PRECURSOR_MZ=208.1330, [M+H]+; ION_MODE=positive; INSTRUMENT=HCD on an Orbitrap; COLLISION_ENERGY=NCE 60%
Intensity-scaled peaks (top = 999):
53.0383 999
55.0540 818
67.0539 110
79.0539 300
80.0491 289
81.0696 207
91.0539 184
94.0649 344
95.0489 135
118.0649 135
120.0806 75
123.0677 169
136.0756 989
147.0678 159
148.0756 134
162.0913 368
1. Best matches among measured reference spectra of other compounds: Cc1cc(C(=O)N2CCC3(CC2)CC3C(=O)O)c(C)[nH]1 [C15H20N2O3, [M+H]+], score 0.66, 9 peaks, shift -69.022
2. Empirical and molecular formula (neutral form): C12H17NO2
3. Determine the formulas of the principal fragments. 162.0913 C10H12NO+; 136.0756 C8H10NO+; 123.0677 C7H9NO+; 94.0649 C6H8N+; 81.0696 C6H9+; 80.0491 C5H6N+; 55.0540 C4H7+; 53.0383 C4H5+
4. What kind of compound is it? Organoheterocyclic compounds > Pyridines and derivatives > Hydropyridines
5. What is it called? Ciclopirox
6. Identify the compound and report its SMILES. Cc1cc(C2CCCCC2)n(O)c(=O)c1
